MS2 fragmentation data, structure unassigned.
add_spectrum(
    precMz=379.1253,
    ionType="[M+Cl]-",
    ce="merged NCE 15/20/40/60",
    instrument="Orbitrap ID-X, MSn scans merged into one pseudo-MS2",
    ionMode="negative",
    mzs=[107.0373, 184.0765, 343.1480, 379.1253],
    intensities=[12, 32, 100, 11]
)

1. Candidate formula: C19H24N2O2S
2. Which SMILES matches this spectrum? CC(C)OCCCNC(=S)Nc1ccc(Oc2ccccc2)cc1
3. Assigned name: 1-(4-phenoxyphenyl)-3-[3-(propan-2-yloxy)propyl]thiourea
